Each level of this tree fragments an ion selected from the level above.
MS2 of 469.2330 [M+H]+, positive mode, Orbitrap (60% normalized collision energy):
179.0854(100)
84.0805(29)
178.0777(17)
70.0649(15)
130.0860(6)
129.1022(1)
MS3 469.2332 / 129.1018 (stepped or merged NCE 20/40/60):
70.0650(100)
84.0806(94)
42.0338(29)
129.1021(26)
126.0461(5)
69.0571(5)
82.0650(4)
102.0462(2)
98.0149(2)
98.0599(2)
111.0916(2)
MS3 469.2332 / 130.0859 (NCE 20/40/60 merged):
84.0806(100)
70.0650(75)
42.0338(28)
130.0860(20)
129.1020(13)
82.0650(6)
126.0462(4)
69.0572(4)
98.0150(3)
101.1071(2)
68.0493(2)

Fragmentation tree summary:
C26H33N2O6+, minus C20H20O5 gives C6H13N2O+
C26H33N2O6+, minus C20H21NO4 gives C6H12NO2+
Elemental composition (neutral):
C26H32N2O6
Annotation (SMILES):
CN(C(=O)OCC1c2ccccc2-c2ccccc21)C(CCCNC(=O)OC(C)(C)C)C(=O)O
Which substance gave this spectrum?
Fmoc-N-Me-Orn(Boc)-OH
